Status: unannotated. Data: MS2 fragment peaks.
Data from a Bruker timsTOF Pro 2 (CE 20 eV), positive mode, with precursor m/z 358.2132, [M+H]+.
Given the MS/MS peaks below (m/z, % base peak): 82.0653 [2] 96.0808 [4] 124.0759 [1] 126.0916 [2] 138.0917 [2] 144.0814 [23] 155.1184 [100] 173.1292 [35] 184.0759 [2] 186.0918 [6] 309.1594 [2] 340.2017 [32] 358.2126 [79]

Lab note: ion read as [M+H]+, so M = 358.2132 - 1.0073 = 357.2059 Da.
Tolerance 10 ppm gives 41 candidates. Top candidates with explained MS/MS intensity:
C11H29FN7O3P +1.6 ppm, 99%
C20H27N3O3 +1.9 ppm, 99%
C14H28N7O2P +4.8 ppm, 97%
C13H24FN9O2 +6.2 ppm, 96%
Parsimony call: C20H27N3O3 (+1.9 ppm, RDBE 9) beats C11H29FN7O3P, which covers the fragments equally but needs more heteroatom kinds.
Main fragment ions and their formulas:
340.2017 C20H26N3O2+, loss of water (H2O)
186.0918 C12H12NO+, loss of C8H16N2O2
173.1292 C8H17N2O2+, loss of C12H11NO
155.1184 C8H15N2O+, loss of C12H13NO2
144.0814 C10H10N+, loss of C10H18N2O3
96.0808 C6H10N+, loss of C14H18N2O3
The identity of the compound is CNC(=O)CC1(O)CCCN(C(=O)CCc2cn(C)c3ccccc23)C1, formula C20H27N3O3.
